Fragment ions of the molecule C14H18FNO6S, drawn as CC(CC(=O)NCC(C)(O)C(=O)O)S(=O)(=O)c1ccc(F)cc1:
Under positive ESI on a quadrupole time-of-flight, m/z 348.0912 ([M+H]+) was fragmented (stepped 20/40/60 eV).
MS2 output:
-----
74.0608 = 4 C3H8NO+
95.0294 = 4 C6H4F+
115.0018 = 15 C5H4FS+
120.0662 = 6 C4H10NO3+
142.0868 = 4 C7H12NO2+
142.9969 = 100
170.0820 = 4
188.0925 = 6 C8H14NO4+
229.0336 = 16 C10H10FO3S+
284.0760 = 3 C13H15FNO3S+
302.0859 = 43 C13H17FNO4S+
348.0920 = 8 C14H19FNO6S+
-----
Ion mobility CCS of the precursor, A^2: 175.1
